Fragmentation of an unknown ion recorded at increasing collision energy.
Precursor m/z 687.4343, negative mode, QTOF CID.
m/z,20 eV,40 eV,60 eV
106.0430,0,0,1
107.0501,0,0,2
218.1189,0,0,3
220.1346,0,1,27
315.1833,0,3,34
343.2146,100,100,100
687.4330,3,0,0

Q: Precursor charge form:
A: [2M-H]-
Q: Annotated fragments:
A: 343.2146 C19H27N4O2-; 315.1833 C17H23N4O2-; 220.1346 C13H18NO2-
Q: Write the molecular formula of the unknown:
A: C19H28N4O2
Q: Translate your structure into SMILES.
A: C1CC(O)CCC1N(Cc1cccc(O)c1)Cc1nnc(C)n1CC
